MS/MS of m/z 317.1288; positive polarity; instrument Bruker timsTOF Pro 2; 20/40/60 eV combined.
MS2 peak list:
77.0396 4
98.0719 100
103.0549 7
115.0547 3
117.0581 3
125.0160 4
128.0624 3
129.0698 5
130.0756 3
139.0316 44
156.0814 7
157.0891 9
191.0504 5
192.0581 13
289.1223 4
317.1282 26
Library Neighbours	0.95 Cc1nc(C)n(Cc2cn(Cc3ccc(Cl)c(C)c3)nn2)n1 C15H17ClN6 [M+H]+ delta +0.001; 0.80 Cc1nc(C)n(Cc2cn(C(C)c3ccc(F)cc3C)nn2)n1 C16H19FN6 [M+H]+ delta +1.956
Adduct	[M+H]+
Formula	C15H17ClN6
Fragments	139.0316 C8H8Cl+; 125.0160 C7H6Cl+; 103.0549 C8H7+; 98.0719 C4H8N3+; 77.0396 C6H5+
Diagnostic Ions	125.0160 = chlorobenzyl; 77.0396 = phenyl
Smiles	Cc1nc(C)n(Cc2cn(Cc3ccc(Cl)cc3C)nn2)n1
Name	1-({1-[(4-chloro-2-methylphenyl)methyl]-1H-1,2,3-triazol-4-yl}methyl)-3,5-dimethyl-1H-1,2,4-triazole
